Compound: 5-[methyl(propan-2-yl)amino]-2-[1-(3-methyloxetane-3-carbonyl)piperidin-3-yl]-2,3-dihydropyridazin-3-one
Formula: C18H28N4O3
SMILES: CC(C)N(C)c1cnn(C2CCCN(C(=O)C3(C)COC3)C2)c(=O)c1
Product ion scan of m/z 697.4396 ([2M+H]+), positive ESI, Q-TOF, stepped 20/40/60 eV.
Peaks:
# Peak m/z,Relative,label
152.108,0.03,C9H14NO+
168.113,0.02,C8H14N3O+
182.118,0.03,C10H16NO2+
251.186,0.02,C13H23N4O+
319.213,0.08,C17H27N4O2+
349.224,1.00,C18H29N4O3+
Collision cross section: 260.3
